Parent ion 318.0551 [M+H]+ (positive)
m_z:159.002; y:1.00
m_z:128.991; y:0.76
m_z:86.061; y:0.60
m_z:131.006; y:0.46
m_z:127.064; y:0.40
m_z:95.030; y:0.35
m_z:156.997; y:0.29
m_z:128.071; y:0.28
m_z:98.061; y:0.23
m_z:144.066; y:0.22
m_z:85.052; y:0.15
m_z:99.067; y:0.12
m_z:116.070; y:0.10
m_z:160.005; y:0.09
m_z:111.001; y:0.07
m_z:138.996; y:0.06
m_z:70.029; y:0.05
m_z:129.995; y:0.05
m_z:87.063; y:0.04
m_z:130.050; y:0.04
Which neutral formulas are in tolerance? C13H13ClFNO5 (+3.8 ppm), C9H12ClN7O2S (+5.2 ppm), C8H14Cl2FN5O3 (+6.5 ppm), C16H12ClNO4 (+7.4 ppm), C8H16ClN3O6S (+9.4 ppm); 71 CHNOPSFCl formulas within 10 ppm
Formula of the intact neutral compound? C13H13ClFNO5
Molecular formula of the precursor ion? C13H14ClFNO5+
Main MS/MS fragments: 159.002 C7H5ClFO+; 131.006 C6H5ClF+; 128.991 C6H3ClF+; 127.064 C6H9NO2+; 86.061 C4H8NO+
If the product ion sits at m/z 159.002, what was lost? C6H9NO4
Q: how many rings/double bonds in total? 7
Identify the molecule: 4-[2-(3-chloro-4-fluorophenoxy)acetyl]morpholine-2-carboxylic acid
Which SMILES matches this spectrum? O=C(O)C1CN(C(=O)COc2ccc(F)c(Cl)c2)CCO1
Instrument: Bruker timsTOF Pro 2
Collision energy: 40 eV
